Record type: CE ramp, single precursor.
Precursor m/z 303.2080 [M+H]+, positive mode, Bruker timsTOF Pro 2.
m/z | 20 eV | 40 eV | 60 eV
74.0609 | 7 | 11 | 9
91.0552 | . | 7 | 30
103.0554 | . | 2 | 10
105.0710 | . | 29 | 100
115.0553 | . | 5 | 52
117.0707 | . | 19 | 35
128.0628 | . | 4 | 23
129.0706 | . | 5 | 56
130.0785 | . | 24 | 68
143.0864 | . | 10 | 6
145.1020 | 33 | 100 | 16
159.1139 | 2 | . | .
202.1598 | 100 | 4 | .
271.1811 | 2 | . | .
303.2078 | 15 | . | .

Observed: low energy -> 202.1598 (C14H20N+) base peak; high energy -> 105.0710 (C8H9+) base peak.
FORMULA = C18H26N2O2
SMILES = COCC(N)C(=O)N(C1CC1)C1CC(c2ccccc2C)C1
NAME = 2-amino-N-cyclopropyl-3-methoxy-N-[3-(2-methylphenyl)cyclobutyl]propanamide
